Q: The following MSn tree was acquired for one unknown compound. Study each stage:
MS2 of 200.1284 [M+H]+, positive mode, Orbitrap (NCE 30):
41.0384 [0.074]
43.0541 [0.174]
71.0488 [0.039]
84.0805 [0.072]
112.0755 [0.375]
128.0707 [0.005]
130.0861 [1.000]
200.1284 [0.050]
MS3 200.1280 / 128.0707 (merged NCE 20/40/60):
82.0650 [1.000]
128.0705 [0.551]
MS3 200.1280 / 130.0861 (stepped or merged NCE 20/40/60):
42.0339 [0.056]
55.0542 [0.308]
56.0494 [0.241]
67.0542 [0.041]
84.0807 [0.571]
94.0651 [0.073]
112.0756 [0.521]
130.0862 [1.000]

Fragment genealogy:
C10H18NO3+, minus C4H8O gives C6H10NO2+
C10H18NO3+, minus C4H6O gives C6H12NO2+
What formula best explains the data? C10H17NO3
Identify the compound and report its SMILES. CC(C)C(=O)N1CCC(C(=O)O)CC1
